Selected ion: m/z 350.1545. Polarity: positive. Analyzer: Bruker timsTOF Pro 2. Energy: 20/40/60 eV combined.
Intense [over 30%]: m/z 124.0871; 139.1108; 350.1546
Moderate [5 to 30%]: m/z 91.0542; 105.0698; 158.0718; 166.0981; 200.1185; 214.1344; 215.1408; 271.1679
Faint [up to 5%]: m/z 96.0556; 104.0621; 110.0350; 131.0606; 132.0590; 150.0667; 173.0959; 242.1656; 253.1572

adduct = [M+H]+
neutral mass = 349.1460
precursor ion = C17H24N3O3S+
fragments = 271.1679 C16H21N3O+; 214.1344 C13H16N3+; 166.0981 C8H12N3O+
formula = C17H23N3O3S
rdbe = 8
groups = amide, benzene ring, pyrazole
smiles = CC(C(=O)Nc1cc(C(C)(C)C)nn1-c1ccccc1)S(C)(=O)=O
